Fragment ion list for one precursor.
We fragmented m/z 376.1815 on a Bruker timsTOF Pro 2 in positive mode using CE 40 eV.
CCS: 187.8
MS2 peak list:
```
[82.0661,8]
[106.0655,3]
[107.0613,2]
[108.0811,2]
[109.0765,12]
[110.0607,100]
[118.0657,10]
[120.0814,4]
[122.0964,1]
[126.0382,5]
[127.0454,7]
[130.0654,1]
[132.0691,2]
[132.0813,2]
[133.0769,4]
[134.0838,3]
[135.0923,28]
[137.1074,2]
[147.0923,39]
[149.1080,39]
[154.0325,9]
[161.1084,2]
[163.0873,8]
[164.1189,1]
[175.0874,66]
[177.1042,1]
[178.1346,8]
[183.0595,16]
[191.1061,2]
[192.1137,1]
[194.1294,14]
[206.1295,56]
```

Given [M+H]+, one obtains M = 376.1815 - 1.0073 = 375.1742 Da.
Mass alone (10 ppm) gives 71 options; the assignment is C18H25N5O2S, error +3.5 ppm, RDBE 9.
What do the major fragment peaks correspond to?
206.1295 C11H16N3O+, loss of C7H10N2OS
183.0595 C8H11N2OS+, loss of C10H15N3O
175.0874 C10H11N2O+, loss of C8H15N3OS
149.1080 C9H13N2+, loss of C9H13N3O2S
147.0923 C9H11N2+, loss of C9H15N3O2S
135.0923 C8H11N2+, loss of C10H15N3O2S
110.0607 C6H8NO+, loss of C12H18N4OS
Product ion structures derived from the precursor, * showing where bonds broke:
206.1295 *CC1CC(=O)N(C)C1c1cnn(C)c1C
183.0595 *CNC(=O)Cc1sc(C)nc1C
110.0607 *CC1CC(=O)N(C)C1*
The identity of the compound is Cc1nc(C)c(CC(=O)NCC2CC(=O)N(C)C2c2cnn(C)c2C)s1, formula C18H25N5O2S.
